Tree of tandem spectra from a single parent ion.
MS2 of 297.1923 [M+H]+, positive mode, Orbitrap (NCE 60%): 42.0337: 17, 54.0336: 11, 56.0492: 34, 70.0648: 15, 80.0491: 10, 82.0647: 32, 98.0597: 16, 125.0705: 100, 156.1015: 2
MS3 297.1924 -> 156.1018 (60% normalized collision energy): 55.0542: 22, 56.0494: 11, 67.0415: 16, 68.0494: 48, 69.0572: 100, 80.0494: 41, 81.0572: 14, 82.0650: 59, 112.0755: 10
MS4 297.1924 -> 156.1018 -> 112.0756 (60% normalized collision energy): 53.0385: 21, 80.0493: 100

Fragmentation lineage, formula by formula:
C14H25N4O3+ -(C6H11N3O)-> C8H14NO2+ -(C2H4O)-> C6H10NO+
- Which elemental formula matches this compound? C14H24N4O3
- Enter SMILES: CON1CCC(CC(=O)NC(C)c2nn(C)cc2O)CC1
